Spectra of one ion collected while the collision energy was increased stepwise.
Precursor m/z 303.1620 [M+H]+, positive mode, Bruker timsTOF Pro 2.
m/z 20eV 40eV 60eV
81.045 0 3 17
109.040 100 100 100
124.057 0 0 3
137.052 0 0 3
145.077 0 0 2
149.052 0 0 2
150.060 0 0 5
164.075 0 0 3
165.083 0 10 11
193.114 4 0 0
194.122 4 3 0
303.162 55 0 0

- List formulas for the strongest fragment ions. 165.083 C9H10FN2+; 109.040 C5H5N2O+; 81.045 C4H5N2+
- Identify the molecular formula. C16H19FN4O
- Connectivity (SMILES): CCCN1CCN(C(=O)c2cn(C)cn2)c2ccc(F)cc21
